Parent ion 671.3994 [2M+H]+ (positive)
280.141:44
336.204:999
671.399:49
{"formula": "C16H25N5O3", "groups": "amide; lactam", "smiles": "CC(C)(C)n1cnc(C(=O)NC2CCC(=O)NC2C2CCCO2)n1", "instrument": "Bruker timsTOF Pro 2", "collision_energy": "20 eV", "ccs": "245.3"}
